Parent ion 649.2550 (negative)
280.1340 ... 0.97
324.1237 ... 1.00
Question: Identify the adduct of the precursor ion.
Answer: [2M-H]-
Question: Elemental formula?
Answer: C19H19NO4
Question: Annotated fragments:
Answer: 324.1237 C19H18NO4-, 280.1340 C18H18NO2-
Question: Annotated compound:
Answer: 2-[3-(2-methyl-2,3-dihydro-1-benzofuran-5-amido)phenyl]propanoic acid
Question: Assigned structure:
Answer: CC1Cc2cc(C(=O)Nc3cccc(C(C)C(=O)O)c3)ccc2O1
Question: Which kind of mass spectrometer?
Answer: Bruker timsTOF Pro 2
Question: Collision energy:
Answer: 20 eV
Question: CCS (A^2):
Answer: 266.5
